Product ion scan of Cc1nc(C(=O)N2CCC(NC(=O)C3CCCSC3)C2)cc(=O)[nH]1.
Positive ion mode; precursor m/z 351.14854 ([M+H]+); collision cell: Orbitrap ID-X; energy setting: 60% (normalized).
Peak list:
(42.03398,6%) (58.99506,18%) (67.05429,19%) (68.01318,27%) (70.06519,28%) (101.04215,100%) (109.04003,11%) (155.04550,16%) (206.09343,6%) (253.07047,22%).
